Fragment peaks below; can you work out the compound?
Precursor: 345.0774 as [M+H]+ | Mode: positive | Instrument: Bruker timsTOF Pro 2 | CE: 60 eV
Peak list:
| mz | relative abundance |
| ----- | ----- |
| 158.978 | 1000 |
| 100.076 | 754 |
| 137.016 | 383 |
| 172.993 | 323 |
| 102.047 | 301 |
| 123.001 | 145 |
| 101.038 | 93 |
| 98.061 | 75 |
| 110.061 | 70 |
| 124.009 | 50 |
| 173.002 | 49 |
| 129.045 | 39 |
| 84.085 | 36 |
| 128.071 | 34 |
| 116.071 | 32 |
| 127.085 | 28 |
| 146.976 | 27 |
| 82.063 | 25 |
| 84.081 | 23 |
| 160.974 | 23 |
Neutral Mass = 344.0694
Precursor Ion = C15H19Cl2N2O3+
Fragments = 172.993 C8H7Cl2+, 158.978 C7H5Cl2+, 137.016 C8H6Cl+, 102.047 C8H6+, 100.076 C5H10NO+
Formula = C15H18Cl2N2O3
Rdbe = 7
Smiles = NC(=O)C1(O)CCCN(C(=O)CCc2ccc(Cl)cc2Cl)C1
